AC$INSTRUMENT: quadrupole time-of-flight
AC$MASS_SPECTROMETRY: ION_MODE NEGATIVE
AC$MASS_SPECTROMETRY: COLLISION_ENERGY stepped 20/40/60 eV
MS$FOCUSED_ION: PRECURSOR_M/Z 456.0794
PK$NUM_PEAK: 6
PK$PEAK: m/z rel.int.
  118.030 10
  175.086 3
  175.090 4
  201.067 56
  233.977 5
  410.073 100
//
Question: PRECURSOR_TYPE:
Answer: [M+HCOO]-
Question: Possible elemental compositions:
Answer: C21H18ClN3O2S (+0.9 ppm), C11H19ClN7O6P (-2.7 ppm), C20H17ClF3NO3 (-9.0 ppm); 216 CHNOPSFCl formulas within 10 ppm
Question: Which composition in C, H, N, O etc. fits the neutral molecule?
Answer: C21H18ClN3O2S
Question: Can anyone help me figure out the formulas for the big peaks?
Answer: 410.073 C21H17ClN3O2S-, 201.067 C11H9N2O2-, 118.030 C7H4NO-
Question: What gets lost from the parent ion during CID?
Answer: CH2O2 (formic acid from the adduct) to 410.073
Question: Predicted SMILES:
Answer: O=C(Cc1csc(-c2ccccc2Cl)n1)Nc1cccc(C(=O)NC2CC2)c1
